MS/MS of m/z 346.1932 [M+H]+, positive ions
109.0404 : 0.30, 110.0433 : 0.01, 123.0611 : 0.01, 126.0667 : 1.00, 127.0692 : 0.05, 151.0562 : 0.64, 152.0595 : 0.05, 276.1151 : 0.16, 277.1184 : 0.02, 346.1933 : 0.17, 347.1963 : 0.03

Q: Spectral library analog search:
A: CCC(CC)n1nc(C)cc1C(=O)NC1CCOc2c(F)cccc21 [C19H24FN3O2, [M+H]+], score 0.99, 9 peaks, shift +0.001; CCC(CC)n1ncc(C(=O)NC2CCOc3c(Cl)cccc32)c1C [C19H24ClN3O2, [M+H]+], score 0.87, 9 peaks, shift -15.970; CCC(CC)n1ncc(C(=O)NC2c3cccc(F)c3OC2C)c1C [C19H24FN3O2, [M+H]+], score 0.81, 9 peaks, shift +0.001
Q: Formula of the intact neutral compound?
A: C19H24FN3O2
Q: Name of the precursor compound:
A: N-(6-fluoro-3,4-dihydro-2H-1-benzopyran-4-yl)-3-methyl-1-(pentan-3-yl)-1H-pyrazole-5-carboxamide
Q: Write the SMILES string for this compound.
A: CCC(CC)n1nc(C)cc1C(=O)NC1CCOc2ccc(F)cc21
Q: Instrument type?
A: Bruker timsTOF Pro 2
Q: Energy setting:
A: 20 eV
Q: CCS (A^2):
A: 187.9
